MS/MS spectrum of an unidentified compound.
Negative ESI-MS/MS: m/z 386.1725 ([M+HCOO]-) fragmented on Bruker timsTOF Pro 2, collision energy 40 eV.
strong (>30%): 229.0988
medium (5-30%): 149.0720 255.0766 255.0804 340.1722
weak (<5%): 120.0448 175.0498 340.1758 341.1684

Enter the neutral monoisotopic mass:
341.1739
What's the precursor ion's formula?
C20H24N3O5-
Which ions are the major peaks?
255.0766 C14H11N2O3-, 229.0988 C13H13N2O2-, 175.0498 C9H7N2O2-, 149.0720 C8H9N2O-, 120.0448 C7H6NO-
What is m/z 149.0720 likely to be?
C8H9N2O-
Loss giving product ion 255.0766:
C6H13NO2
What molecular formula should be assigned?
C19H23N3O3
How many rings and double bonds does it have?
10
Detected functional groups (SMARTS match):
amide; urea; benzene ring; furan
Propose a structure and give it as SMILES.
C(=O)(NCc1ccco1)c1cccc(CNC(=O)NCC2CCC2)c1
